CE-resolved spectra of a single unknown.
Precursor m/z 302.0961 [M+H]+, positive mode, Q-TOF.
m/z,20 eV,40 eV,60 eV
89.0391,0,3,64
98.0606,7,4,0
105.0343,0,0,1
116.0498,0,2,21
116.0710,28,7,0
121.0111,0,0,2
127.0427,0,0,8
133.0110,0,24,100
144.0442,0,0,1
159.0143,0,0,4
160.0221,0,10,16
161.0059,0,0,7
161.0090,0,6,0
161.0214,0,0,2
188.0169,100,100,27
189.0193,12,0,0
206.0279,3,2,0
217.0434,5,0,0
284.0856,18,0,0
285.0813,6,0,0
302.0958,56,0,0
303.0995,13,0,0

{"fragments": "284.0856 C15H14N3OS+, 188.0169 C10H6NOS+, 160.0221 C9H6NS+", "formula": "C15H15N3O2S", "smiles": "NC(=O)CC1CN(C(=O)c2ncsc2-c2ccccc2)C1", "name": "2-[1-(5-phenyl-1,3-thiazole-4-carbonyl)azetidin-3-yl]acetamide"}
